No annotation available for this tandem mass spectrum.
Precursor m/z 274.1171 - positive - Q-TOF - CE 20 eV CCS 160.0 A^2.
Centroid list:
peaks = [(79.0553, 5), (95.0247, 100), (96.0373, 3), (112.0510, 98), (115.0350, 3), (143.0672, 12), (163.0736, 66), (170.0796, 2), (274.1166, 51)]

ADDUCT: [M+H-H2O]+
FRAGMENTS: 163.0736 C8H10F3+, 112.0510 C4H6N3O+, 95.0247 C4H3N2O+
FORMULA: C12H16F3N3O2
RDBE: 5
SMILES: O=C(NCC1(O)CCCC(C(F)(F)F)C1)c1cc[nH]n1
NAME: N-{[1-hydroxy-3-(trifluoromethyl)cyclohexyl]methyl}-1H-pyrazole-3-carboxamide
